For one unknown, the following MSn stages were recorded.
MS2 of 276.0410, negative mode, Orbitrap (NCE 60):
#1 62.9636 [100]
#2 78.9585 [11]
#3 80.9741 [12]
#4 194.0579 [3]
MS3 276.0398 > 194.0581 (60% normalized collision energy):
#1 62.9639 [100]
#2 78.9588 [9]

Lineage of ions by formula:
C6H16NO7P2- -(H3O3P)-> C6H13NO4P-
- Ion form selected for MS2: [M-H]-
- Which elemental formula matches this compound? C6H17NO7P2
- Chemical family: Organic phosphonic acids and derivatives / Bisphosphonates
- Deduced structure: NCCCCCC(O)(P(=O)(O)O)P(=O)(O)O
- Can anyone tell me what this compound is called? Neridronic acid
